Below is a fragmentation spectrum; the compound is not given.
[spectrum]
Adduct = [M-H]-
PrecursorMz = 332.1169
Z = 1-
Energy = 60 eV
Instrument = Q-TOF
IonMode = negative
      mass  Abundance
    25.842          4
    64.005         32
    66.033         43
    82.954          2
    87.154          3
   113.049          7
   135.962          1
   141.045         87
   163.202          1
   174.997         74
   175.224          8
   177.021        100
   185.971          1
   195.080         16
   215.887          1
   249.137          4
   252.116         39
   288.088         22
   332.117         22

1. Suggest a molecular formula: C17H20ClN3O2
2. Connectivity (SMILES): CC(O)C1CCN(C(=O)c2cc(-c3ccccc3Cl)[nH]n2)CC1
